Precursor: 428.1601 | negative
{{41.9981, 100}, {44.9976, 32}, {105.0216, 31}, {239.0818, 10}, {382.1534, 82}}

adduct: [M+HCOO]-
formula: C24H21N3O2
diagnostic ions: 41.9981 = cyanate
class: Indoles
smiles: O=C(NCCc1c[nH]c2ccccc12)c1cc2occc2n1Cc1ccccc1
instrument: Orbitrap ID-X, MSn scans merged into one pseudo-MS2
collision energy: merged NCE 15/20/40/60
